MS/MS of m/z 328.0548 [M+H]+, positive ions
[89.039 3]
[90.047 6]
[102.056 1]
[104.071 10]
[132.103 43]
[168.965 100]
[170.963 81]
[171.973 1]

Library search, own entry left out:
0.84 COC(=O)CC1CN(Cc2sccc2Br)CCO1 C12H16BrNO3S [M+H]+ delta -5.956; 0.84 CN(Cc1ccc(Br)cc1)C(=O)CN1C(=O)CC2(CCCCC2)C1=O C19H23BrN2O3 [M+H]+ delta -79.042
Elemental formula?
C14H18BrNO3
Annotated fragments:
168.965 C7H6Br+, 132.103 C6H14NO2+, 104.071 C4H10NO2+
Structure, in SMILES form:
c1(CC(=O)N(CC)CC(=O)OCC)ccc(Br)cc1
MS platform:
Bruker timsTOF Pro 2
Energy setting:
40 eV
Collision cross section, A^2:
169.5
